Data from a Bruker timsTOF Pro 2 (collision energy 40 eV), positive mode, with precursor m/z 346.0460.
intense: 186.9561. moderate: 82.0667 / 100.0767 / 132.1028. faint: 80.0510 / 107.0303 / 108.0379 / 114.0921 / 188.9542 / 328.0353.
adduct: [M+H]+
neutral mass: 345.0376
precursor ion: C14H18BrFNO3+
fragments: 186.9561 C7H5BrF+; 132.1028 C6H14NO2+; 114.0921 C6H12NO+; 100.0767 C5H10NO+; 82.0667 C5H8N+
formula: C14H17BrFNO3
rdbe: 6
groups: amide, alcohol, methoxy, benzene ring, pyrrolidine, aryl fluoride, aryl bromide
smiles: COC1CC(CO)N(C(=O)Cc2cc(F)ccc2Br)C1
